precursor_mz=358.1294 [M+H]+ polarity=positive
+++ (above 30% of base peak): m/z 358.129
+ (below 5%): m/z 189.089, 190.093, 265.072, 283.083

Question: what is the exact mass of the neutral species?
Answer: 357.1226
Question: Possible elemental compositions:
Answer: C17H19ClF3N3 (+0.5 ppm), C20H15N5O2 (-1.3 ppm), C11H20F5NO6 (+2.9 ppm); 36 CHNOPSFCl formulas within 5 ppm
Question: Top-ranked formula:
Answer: C20H15N5O2
Question: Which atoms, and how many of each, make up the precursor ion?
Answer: C20H16N5O2+
Question: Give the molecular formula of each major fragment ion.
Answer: 265.072 C14H9N4O2+
Question: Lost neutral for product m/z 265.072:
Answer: C6H7N
Question: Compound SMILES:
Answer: O=C(Nc1ccccc1)c1cccc(C(=O)Nc2ccc3nncn3c2)c1
Question: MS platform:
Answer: Orbitrap ID-X
Question: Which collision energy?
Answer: NCE 20%
